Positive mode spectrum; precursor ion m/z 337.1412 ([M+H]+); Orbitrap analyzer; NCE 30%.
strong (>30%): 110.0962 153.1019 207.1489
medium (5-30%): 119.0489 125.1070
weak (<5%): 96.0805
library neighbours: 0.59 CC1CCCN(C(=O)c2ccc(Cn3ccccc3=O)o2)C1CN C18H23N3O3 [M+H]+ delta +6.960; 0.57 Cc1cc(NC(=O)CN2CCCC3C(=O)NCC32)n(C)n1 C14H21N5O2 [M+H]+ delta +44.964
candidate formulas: C9H18ClFN10O (+0.5 ppm), C19H19F3O2 (+0.6 ppm), C17H16N6O2 (+1.3 ppm), C22H21FS (-2.6 ppm), C16H21ClN4O2 (-4.1 ppm); 33 CHNOPSFCl formulas within 5 ppm
formula: C16H21ClN4O2
fragments: 207.1489 C12H19N2O+, 153.1019 C8H13N2O+, 110.0962 C7H12N+
smiles: O=C1C(N2CCC(Oc3ncc(Cl)cn3)CC2)CCN1C1CC1
